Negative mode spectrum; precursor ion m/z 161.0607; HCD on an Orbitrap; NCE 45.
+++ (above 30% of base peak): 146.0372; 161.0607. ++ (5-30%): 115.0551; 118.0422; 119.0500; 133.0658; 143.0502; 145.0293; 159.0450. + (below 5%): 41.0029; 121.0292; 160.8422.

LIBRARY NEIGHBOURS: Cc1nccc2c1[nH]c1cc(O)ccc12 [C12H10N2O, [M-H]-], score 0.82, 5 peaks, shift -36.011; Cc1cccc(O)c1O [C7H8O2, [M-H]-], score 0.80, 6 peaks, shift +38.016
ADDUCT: [M-H]-
NEUTRAL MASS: 162.0681
CANDIDATE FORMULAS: C10H10O2 (-0.6 ppm), C5H11ClN4 (+4.6 ppm)
FORMULA: C10H10O2
FRAGMENTS: 146.0372 C9H6O2-; 145.0293 C9H5O2-; 133.0658 C9H9O-
NEUTRAL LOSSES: CO (carbon monoxide) to 133.0658
RDBE: 6
GROUPS: ketone; phenol; benzene ring
NAME: 5-Hydroxy-1-tetralone
SMILES: O=C1CCCc2c(O)cccc21
